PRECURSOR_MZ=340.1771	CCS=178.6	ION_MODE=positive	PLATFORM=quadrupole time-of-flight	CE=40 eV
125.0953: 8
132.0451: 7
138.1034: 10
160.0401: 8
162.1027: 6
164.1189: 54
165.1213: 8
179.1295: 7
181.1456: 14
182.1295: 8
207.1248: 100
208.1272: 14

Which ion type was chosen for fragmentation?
[M+H]+
Which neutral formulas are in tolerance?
C18H21N5O2 (+0.9 ppm), C13H21F4N5O (+4.7 ppm), C14H27ClFN3O3 (-7.9 ppm); 33 CHNOPSFCl formulas within 10 ppm
MolecularFormula:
C18H21N5O2
2D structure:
CC(C)c1nnc2n1CC(NC(=O)Cc1noc3ccccc13)CC2
